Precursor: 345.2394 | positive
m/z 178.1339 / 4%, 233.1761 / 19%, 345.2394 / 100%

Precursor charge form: [M+H]+
Suggest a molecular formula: C18H28N6O
Q: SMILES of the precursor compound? CC(C)c1noc(CN2CCN(c3ccc(C(C)(C)C)nn3)CC2)n1
MS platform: Orbitrap ID-X
Collision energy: 20% (normalized)
